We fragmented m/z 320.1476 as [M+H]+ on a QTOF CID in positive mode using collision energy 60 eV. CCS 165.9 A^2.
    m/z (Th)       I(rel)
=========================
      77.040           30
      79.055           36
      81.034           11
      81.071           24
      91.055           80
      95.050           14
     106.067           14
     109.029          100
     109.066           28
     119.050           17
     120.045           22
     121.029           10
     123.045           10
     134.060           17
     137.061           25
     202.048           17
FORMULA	C15H20F3NO3
SMILES	CC(C)c1ccoc1C(=O)N(CC(F)(F)F)C1CCCOC1
